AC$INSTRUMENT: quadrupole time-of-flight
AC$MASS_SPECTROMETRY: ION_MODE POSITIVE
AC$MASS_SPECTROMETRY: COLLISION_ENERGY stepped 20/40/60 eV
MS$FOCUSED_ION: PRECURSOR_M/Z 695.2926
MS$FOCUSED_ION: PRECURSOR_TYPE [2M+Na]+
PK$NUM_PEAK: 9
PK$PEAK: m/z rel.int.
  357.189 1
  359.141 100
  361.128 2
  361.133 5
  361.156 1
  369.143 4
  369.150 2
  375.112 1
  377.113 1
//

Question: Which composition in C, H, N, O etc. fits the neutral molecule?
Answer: C17H24N2O3S
